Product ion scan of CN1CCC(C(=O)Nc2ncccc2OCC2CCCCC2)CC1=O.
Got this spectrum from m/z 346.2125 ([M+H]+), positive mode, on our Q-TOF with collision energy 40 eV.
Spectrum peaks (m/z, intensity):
    84.081(3) [C5H10N+]
    94.065(2) [C6H8N+]
    111.056(41) [C5H7N2O+]
    112.076(23) [C6H10NO+]
    122.060(6) [C7H8NO+]
    140.071(100) [C7H10NO2+]
    204.113(3) [C11H14N3O+]
    207.149(12) [C12H19N2O+]
    232.108(6) [C12H14N3O2+]
    250.119(2) [C12H16N3O3+]
Ion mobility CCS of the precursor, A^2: 184.0
